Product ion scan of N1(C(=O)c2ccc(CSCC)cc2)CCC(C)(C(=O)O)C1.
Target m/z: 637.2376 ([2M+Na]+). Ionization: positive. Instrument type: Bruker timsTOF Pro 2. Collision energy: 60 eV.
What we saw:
s 30-100%: 330.1131 [C16H21NNaO3S+]
m 5-30%: 179.0529 [C10H11OS+]
w 0-5%: 190.0894, 254.1284
CCS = 251.8
